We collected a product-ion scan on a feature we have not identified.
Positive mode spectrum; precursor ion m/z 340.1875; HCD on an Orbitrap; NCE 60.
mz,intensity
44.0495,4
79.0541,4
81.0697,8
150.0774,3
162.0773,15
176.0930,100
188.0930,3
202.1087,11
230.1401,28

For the [M+H]+ case the neutral comes to 340.1875 - 1.0073 = 339.1802 Da.
Of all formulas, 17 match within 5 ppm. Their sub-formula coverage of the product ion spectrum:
C17H29N3S2 -0.2 ppm, 9%
C22H23F2N +1.1 ppm, 9%
C9H22F5N7O -1.1 ppm, 24%
C17H21N7O -1.6 ppm, 100%
C14H22FN7O2 -4.9 ppm, 100%
Fragment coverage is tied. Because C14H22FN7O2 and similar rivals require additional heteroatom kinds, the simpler C17H21N7O is chosen (-1.6 ppm; RDBE 11).
Top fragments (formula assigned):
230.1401 C12H16N5+, loss of C5H6N2O
202.1087 C10H12N5+, loss of C7H10N2O
176.0930 C8H10N5+, loss of C9H12N2O
162.0773 C7H8N5+, loss of C10H14N2O
81.0697 C6H9+, loss of C11H13N7O
Substructure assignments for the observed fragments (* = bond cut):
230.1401 *CC1CCCN(c2ncnc3c2cnn3C)C1
Solution: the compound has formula C17H21N7O and SMILES Cc1cnc(OCC2CCCN(c3ncnc4c3cnn4C)C2)nc1.
Positional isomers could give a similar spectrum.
